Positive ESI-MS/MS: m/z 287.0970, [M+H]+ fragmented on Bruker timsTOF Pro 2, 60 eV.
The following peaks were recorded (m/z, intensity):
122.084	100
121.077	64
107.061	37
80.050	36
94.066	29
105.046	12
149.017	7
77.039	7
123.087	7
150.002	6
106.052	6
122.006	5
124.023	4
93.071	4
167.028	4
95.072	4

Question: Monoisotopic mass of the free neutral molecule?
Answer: 286.0888
Question: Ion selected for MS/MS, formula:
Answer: C14H15N4OS+
Question: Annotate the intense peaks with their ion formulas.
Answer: 149.017 C7H5N2S+, 122.084 C7H10N2+, 121.077 C7H9N2+, 107.061 C6H7N2+, 105.046 C6H5N2+
Question: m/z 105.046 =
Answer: C6H5N2+
Question: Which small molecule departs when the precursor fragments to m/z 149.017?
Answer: C7H10N2O
Question: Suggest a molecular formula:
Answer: C14H14N4OS
Question: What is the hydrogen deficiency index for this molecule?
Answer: 10
Question: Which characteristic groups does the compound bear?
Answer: thiophene; pyrimidine
Question: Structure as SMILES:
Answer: Cc1cc(Cn2cnc3c(C)csc3c2=O)c(C)nn1
